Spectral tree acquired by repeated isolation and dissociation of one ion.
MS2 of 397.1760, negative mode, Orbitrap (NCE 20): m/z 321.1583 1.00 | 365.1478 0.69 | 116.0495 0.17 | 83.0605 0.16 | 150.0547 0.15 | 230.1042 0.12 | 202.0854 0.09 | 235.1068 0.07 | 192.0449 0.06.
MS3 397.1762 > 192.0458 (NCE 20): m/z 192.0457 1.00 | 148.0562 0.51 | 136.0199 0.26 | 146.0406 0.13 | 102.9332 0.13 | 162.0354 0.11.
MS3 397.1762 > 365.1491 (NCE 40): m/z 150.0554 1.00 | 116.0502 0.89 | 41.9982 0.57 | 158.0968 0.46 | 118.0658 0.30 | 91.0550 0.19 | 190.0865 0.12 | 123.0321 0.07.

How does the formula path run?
C22H25N2O5- -(CH4O)-> C21H21N2O4-
adduct: [M-H]-
formula: C22H26N2O5
smiles: COC(=O)C(Cc1ccccc1)NC(=O)CCCNC(=O)c1cccc(OC)c1
